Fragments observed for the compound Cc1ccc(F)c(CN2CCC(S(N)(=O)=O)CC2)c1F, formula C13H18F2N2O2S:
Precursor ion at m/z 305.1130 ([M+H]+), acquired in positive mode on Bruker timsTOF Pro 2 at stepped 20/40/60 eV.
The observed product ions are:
141.0518	100	C8H7F2+
305.1134	55	C13H19F2N2O2S+
101.0390	17	C8H5+
224.1251	12	C13H16F2N+
121.0452	4	C8H6F+
75.0231	3
91.0546	3	C7H7+
95.0296	2	C6H4F+
Ion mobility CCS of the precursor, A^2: 161.9
